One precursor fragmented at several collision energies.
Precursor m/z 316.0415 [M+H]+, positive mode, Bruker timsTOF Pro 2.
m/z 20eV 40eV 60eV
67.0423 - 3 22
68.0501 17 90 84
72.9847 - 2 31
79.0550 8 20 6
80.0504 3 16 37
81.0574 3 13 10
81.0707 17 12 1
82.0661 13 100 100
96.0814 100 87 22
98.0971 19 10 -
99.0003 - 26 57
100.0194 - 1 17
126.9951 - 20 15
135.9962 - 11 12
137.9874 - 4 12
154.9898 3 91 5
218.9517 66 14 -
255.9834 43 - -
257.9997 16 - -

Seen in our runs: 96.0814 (C6H10N+) tops the low-energy scan, 82.0661 (C5H8N+) tops the high-energy scan.
fragments: 257.9997 C10H9ClNO3S+, 255.9834 C10H7ClNO3S+, 218.9517 C7H4ClO4S+, 154.9898 C7H4ClO2+, 126.9951 C6H4ClO+, 98.0971 C6H12N+, 96.0814 C6H10N+, 82.0661 C5H8N+
formula: C13H14ClNO4S
smiles: C=CCN(C1CC1)S(=O)(=O)c1cc(Cl)ccc1C(=O)O
